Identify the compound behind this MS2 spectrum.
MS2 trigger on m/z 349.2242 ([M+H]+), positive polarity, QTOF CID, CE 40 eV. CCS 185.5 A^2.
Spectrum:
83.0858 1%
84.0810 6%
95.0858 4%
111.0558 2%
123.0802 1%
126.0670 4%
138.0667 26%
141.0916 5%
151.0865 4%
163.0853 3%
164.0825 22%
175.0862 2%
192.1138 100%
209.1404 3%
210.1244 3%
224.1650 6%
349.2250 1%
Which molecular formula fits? C18H28N4O3. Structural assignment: CCC1CC(C(=O)NC2CCCN(c3nccn(C)c3=O)C2)CCO1.
